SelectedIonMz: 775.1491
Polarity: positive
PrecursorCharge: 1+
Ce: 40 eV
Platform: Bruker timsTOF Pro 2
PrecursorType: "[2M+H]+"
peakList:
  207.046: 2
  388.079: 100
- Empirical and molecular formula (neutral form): C18H17N3O3S2
